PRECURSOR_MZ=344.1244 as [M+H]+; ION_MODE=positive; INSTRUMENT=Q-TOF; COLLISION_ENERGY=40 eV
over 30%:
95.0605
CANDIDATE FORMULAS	C17H17N3O5 (+0.9 ppm), C20H22ClNS (+2.8 ppm), C11H26N3O3PS2 (+5.3 ppm), C14H21N3O5S (-8.9 ppm); 71 CHNOPSFCl formulas within 10 ppm
FORMULA	C17H17N3O5
FRAGMENTS	95.0605 C5H7N2+
SMILES	c1(-c2cc(C(=O)OCc3cnn(C)c3)no2)cc(OC)ccc1OC
